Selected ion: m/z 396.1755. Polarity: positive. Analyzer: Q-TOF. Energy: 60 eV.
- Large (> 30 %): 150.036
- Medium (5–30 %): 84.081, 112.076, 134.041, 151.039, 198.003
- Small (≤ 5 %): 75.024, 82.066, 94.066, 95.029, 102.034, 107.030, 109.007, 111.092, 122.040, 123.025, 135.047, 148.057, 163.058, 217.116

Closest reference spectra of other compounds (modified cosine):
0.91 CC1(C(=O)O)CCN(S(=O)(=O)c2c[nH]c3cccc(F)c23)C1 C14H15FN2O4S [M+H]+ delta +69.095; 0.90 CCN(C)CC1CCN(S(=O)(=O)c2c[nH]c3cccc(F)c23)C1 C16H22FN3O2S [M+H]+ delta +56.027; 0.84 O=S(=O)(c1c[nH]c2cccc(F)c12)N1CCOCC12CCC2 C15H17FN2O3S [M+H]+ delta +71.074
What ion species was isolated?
[M+H]+
Candidate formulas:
C19H26FN3O3S (+0.8 ppm), C19H21N7O3 (-6.0 ppm), C15H22FN9OS (+7.6 ppm); 100 CHNOPSFCl formulas within 10 ppm
Composition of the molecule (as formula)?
C19H26FN3O3S
Peaks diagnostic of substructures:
84.081 = tetrahydropyridinium (piperidine type)
Identify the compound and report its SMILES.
CC(C)C(C)NC(=O)C1CCN(S(=O)(=O)c2c[nH]c3cccc(F)c23)CC1
